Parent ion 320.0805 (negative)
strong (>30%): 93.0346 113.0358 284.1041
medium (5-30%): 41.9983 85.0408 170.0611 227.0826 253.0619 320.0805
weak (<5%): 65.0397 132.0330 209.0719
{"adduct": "[M+Cl]-", "formula": "C15H15N3O3", "precursor_ion": "C15H15ClN3O3-", "fragments": "284.1041 C15H14N3O3-; 170.0611 C11H8NO-; 113.0358 C4H5N2O2-; 93.0346 C6H5O-; 41.9983 CNO-", "neutral_losses": "ClH (hydrogen chloride) to 284.1041", "diagnostic_ions": "41.9983 = cyanate", "smiles": "c1(Oc2cc(C(=O)NCC(=O)NC)ccn2)ccccc1", "instrument": "Orbitrap ID-X, MSn scans merged into one pseudo-MS2", "collision_energy": "merged NCE 15/20/40/60"}
